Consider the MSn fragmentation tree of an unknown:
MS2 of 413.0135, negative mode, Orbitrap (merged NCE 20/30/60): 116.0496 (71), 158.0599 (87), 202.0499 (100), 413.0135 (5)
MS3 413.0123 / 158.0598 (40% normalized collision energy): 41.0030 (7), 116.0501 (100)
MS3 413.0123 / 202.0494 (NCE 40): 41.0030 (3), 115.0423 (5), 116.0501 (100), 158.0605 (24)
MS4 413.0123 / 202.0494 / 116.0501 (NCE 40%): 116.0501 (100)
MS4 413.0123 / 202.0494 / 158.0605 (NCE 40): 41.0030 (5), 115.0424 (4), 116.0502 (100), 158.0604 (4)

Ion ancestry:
C19H14BrN2O4-, minus C8H6BrNO gives C11H8NO3-, minus C3H2O3 gives C8H6N-
C19H14BrN2O4-, minus C8H6BrNO gives C11H8NO3-, minus CO2 gives C10H8NO-
Adduct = [M-H]-
Formula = C19H15BrN2O4
Smiles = O=C(COC(=O)c1cc(C(C)=O)n2ccccc12)Nc1cccc(Br)c1
